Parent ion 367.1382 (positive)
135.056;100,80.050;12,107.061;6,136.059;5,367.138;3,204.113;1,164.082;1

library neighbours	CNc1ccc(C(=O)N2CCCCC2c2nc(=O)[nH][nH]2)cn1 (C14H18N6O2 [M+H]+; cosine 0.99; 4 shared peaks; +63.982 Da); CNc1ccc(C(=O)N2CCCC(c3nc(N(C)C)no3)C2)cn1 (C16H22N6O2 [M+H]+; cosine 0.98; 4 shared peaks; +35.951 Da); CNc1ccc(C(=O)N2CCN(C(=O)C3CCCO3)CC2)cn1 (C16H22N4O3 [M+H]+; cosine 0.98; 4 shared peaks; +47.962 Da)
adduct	[M+H]+
neutral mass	366.1304
candidate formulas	C11H23Cl2F3N6 (-1.1 ppm), C17H17F3N4O2 (+1.5 ppm), C12H15F5N8 (-8.4 ppm); 101 CHNOPSFCl formulas within 10 ppm
formula	C17H17F3N4O2
smiles	C1C(Oc2ccc(C(F)(F)F)cn2)CCN1C(=O)c1ccc(NC)nc1
instrument	Bruker timsTOF Pro 2
collision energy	20/40/60 eV combined
ccs	185.4
